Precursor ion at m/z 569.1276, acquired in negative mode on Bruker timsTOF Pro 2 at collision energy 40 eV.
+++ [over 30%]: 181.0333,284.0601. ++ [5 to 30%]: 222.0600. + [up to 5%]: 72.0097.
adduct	[2M-H]-
neutral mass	285.0671
formula	C12H15NO5S
smiles	O=C(O)C(CO)NS(=O)(=O)c1ccc2c(c1)CCC2
name	2-(2,3-dihydro-1H-indene-5-sulfonamido)-3-hydroxypropanoic acid
